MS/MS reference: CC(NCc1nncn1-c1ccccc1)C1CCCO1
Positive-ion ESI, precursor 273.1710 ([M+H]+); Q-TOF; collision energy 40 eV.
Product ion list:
77.039 / 3; 84.081 / 21; 91.055 / 3; 97.065 / 4; 99.081 / 16;
104.050 / 3; 110.097 / 2; 128.108 / 20; 146.072 / 100
Collision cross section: 162.4
